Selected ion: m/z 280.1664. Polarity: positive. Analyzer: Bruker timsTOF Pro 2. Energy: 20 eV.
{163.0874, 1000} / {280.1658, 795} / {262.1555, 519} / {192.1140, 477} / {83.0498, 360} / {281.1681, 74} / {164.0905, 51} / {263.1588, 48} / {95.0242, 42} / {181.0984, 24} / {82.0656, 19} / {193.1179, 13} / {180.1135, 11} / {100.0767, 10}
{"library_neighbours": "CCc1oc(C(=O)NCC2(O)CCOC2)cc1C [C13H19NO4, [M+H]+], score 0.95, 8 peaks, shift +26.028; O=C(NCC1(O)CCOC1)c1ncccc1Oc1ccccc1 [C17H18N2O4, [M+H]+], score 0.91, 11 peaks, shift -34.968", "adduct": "[M+H]+", "formula": "C14H21N3O3", "fragments": "262.1555 C14H20N3O2+; 192.1140 C10H14N3O+; 163.0874 C9H11N2O+; 95.0242 C4H3N2O+; 83.0498 C5H7O+", "smiles": "O=C(NCC1(O)CCOC1)c1ccn(C2CCCC2)n1", "name": "1-cyclopentyl-N-[(3-hydroxyoxolan-3-yl)methyl]-1H-pyrazole-3-carboxamide"}
